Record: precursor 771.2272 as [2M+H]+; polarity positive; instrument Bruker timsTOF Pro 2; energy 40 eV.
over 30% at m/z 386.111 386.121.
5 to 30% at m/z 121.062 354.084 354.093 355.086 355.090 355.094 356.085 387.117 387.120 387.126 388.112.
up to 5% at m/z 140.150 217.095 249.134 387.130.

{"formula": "C19H19N3O4S", "precursor_ion": "C38H39N6O8S2+", "rdbe": "12", "smiles": "COCc1cccc(S(=O)(=O)Nc2nnc(-c3ccc4c(c3)CCC4)o2)c1"}
